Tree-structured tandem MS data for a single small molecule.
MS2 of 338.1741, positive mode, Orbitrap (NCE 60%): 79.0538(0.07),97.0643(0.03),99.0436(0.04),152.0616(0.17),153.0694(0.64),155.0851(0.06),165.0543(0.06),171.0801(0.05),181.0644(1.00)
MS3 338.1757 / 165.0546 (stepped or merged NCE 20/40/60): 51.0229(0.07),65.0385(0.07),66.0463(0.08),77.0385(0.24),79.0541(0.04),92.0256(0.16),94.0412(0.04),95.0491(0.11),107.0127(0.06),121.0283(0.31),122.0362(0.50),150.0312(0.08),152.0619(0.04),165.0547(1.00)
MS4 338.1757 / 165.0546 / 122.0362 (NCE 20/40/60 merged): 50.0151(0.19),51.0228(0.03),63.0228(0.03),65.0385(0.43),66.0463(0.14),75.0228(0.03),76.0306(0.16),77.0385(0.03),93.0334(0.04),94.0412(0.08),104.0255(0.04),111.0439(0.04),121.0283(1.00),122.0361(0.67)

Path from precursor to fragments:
C21H24NO3+, minus C12H15N gives C9H9O3+, minus C2H3O gives C7H6O2+
adduct	[M+H]+
formula	C21H23NO3
smiles	c1ccccc1-c1ccc(C(=O)NC2CCC3OCCOC3C2)cc1
